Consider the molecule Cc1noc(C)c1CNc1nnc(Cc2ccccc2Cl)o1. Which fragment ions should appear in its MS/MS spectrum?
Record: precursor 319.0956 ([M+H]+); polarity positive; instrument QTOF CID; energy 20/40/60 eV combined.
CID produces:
less abundant (5–30 %): m/z 68.0508 [C4H6N+]	193.0172 [C9H6ClN2O+]	319.0963 [C15H16ClN4O2+]
abundant (> 30 %): m/z 110.0607 [C6H8NO+]	125.0159 [C7H6Cl+]	210.0434 [C9H9ClN3O+]
